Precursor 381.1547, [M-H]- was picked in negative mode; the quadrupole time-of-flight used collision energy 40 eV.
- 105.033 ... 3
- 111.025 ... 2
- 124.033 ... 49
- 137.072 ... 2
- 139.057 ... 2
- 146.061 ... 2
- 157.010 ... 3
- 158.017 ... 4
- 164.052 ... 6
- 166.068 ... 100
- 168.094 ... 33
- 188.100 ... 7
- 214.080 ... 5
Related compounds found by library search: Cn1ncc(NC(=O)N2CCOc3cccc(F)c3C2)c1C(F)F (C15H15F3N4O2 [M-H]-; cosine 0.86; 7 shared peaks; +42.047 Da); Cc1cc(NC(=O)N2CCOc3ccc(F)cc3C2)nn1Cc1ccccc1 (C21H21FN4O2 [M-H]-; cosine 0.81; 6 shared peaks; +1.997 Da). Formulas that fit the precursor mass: C9H23F4N8O2P (+0.5 ppm), C18H21F3N4O2 (+0.8 ppm), C11H26F3N4O5P (+7.0 ppm); 92 CHNOPSFCl formulas within 10 ppm. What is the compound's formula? C18H21F3N4O2. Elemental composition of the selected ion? C18H20F3N4O2-. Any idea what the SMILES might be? CC(C)Cn1cc(NC(=O)N2CCOc3cc(F)ccc3C2)c(C(F)F)n1.
